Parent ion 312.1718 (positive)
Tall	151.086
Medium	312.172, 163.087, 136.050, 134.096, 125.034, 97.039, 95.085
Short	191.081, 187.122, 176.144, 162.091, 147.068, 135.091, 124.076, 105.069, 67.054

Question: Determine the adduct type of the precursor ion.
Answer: [M+H]+
Question: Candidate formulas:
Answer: C15H22FN3O3 (0.0 ppm), C13H24F3N3S (+0.7 ppm), C16H26NO3P (-1.6 ppm), C10H23ClFN7O (+2.8 ppm), C18H21N3O2 (+3.7 ppm); 13 CHNOPSFCl formulas within 5 ppm
Question: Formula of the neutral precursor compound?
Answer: C18H21N3O2
Question: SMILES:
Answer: Cc1cccc(NC(=O)Cn2cnc3c(c2=O)CCCC3)c1C
Question: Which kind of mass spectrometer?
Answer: Orbitrap ID-X
Question: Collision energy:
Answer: NCE 45%
